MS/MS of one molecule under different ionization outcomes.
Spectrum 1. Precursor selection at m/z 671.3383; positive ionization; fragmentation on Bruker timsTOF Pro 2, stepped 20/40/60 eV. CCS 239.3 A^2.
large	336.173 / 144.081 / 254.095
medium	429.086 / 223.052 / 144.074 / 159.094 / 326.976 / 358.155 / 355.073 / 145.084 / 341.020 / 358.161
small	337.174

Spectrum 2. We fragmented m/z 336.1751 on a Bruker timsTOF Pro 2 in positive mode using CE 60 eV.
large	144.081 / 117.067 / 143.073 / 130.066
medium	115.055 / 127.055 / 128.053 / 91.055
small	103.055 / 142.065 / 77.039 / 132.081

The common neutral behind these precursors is 335.1655 from 671.3383 as [2M+H]+, 335.1678 from 336.1751 as [M+H]+.
- Molecular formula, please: C17H25N3O2S
- Write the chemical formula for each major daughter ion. from the [M+H]+ precursor, 144.081 C10H10N+; 143.073 C10H9N+; 130.066 C9H8N+; 127.055 C10H7+; 115.055 C9H7+
- Report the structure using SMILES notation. CN(C1CCCCC1)S(=O)(=O)NCCc1c[nH]c2ccccc12
- Known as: [cyclohexyl(methyl)sulfamoyl][2-(1H-indol-3-yl)ethyl]amine
